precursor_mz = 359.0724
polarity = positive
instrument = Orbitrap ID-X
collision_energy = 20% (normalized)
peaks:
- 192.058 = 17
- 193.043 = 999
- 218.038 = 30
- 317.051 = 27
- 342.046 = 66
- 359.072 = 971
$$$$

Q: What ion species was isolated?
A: [M+H]+
Q: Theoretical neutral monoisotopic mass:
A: 358.0655
Q: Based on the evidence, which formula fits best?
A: C17H15ClN4OS
Q: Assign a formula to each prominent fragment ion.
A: 342.046 C17H13ClN3OS+; 218.038 C10H8N3OS+
Q: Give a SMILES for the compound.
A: Cc1ccnc(Nc2ncc(C(=O)Nc3c(C)cccc3Cl)s2)c1
